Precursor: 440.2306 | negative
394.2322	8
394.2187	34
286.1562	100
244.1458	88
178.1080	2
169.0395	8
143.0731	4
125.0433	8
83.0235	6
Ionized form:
[M+HCOO]-
From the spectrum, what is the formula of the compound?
C22H29N5O2
Which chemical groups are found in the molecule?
amide, aniline nitrogen, benzene ring, pyrrolidine, imidazole
Best-matching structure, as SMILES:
CC(=O)NC1CN(C(=O)C2(c3ccc(N(C)C)cc3)CC2)CC1c1nccn1C
MS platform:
Bruker timsTOF Pro 2
CE:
40 eV
Collision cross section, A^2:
208.0
